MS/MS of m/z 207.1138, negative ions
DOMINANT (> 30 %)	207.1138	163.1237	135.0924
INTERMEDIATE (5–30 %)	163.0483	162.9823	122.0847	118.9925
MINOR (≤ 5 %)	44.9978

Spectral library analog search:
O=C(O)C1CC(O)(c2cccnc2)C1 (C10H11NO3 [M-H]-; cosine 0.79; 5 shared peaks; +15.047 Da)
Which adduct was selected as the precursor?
[M-H]-
Exact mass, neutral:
208.1212
Formulas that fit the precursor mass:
C11H16N2O2 (-0.5 ppm), C6H17ClN6 (+3.6 ppm)
Which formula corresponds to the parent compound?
C11H16N2O2
Precursor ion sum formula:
C11H15N2O2-
Fragment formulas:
163.1237 C10H15N2-, 135.0924 C8H11N2-, 122.0847 C7H10N2-, 44.9978 CHO2-
Structure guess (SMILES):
c1(C(C)C)nc2c([nH]1)CC(C(=O)O)CC2
Instrument:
Orbitrap ID-X
Collision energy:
30% (normalized)
